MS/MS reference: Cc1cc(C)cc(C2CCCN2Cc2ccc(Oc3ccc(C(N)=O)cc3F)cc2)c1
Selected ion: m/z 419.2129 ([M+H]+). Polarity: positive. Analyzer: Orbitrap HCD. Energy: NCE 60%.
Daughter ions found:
{"m_z": [244.0773,173.0763,153.0697,201.0713,199.0557,174.1278],
 "relInt": [100,10,3,2,2,2],
 "assignment": ["C14H11FNO2+","C12H10F+","C12H9+","C13H10FO+","C13H8FO+","C12H16N+"]}
